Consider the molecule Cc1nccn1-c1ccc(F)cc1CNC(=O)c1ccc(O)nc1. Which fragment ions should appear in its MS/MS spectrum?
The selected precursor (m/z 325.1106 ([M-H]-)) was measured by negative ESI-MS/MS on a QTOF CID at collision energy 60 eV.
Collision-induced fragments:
strong (>30%): 94.030 [C5H4NO-]
medium (5-30%): 81.046 [C4H5N2-] 135.021 [C6H3N2O2-]
Collision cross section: 183.9
